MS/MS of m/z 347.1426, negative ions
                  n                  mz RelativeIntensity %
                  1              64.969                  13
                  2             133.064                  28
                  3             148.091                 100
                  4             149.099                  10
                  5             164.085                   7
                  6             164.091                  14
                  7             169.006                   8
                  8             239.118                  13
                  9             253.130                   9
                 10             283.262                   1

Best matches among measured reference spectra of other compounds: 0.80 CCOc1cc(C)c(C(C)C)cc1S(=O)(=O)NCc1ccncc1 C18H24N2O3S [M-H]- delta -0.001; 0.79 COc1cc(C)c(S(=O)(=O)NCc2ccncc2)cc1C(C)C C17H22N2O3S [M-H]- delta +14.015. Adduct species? [M-H]-. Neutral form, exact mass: 348.1508. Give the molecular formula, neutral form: C18H24N2O3S. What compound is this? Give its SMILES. CCOc1cc(C)c(S(=O)(=O)NCc2cccnc2)cc1C(C)C. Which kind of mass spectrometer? Bruker timsTOF Pro 2. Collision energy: 40 eV. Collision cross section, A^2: 190.2.
